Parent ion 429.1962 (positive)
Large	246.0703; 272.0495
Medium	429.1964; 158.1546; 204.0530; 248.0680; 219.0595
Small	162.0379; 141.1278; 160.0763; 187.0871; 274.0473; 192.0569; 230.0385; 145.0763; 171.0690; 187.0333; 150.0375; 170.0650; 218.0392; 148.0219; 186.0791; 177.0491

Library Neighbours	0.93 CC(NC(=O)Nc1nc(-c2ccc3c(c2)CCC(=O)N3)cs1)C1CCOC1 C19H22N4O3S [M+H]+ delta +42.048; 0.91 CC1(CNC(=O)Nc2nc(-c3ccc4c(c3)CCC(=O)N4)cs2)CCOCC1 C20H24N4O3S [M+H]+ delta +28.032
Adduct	[M+H]+
Candidate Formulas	C22H28N4O3S (+1.7 ppm), C13H27F2N8O4P (+6.6 ppm), C16H33ClN4O5S (+6.8 ppm), C13H30Cl2N10O2 (-9.6 ppm); 144 CHNOPSFCl formulas within 10 ppm
Formula	C22H28N4O3S
Precursor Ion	C22H29N4O3S+
Rdbe	11
Smiles	CC(C)(CNC(=O)Nc1nc(-c2ccc3c(c2)CCC(=O)N3)cs1)C1CCOCC1
Instrument	Bruker timsTOF Pro 2
Collision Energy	stepped 20/40/60 eV
Ccs	218.1
